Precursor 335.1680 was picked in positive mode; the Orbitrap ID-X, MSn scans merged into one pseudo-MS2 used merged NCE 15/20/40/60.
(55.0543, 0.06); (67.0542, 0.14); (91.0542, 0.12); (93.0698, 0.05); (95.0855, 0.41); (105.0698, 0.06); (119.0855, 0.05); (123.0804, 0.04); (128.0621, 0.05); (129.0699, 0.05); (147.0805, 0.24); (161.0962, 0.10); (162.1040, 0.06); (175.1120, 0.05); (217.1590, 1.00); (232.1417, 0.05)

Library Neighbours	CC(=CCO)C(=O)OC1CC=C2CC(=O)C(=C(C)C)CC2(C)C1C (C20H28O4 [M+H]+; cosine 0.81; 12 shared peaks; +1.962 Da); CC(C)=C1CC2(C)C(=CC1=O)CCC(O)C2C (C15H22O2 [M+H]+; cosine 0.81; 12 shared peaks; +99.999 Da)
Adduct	[M+H]+
Candidate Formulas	C9H22ClF3N8 (-0.2 ppm), C12H26N6OS2 (-0.7 ppm), C19H26O3S (+1.4 ppm), C17H28F2S2 (+2.0 ppm), C12H18N10O2 (-2.1 ppm); 19 CHNOPSFCl formulas within 5 ppm
Formula	C19H26O3S
